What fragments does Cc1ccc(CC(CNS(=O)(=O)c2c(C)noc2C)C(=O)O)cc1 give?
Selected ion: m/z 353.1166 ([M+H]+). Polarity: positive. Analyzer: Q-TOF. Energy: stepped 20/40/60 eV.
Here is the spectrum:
105.071[30] 117.997[49] 147.079[73] 159.080[40] 160.007[63] 189.031[21] 210.062[21] 238.053[100]
CCS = 259.3
